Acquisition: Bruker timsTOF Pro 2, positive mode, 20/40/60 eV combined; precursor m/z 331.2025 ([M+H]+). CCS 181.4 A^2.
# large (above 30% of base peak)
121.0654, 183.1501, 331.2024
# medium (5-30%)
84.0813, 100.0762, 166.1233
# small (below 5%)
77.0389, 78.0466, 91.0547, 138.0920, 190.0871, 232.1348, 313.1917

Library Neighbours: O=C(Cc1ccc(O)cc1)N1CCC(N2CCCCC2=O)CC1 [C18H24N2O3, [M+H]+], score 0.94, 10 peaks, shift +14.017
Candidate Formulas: C19H26N2O3 (+2.7 ppm), C13H28F2N2O5 (-4.3 ppm), C16H30ClF3O (+4.5 ppm); 25 CHNOPSFCl formulas within 10 ppm
Formula: C19H26N2O3
Precursor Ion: C19H27N2O3+
Smiles: COc1ccc(CC(=O)N2CCC(N3CCCCC3=O)CC2)cc1
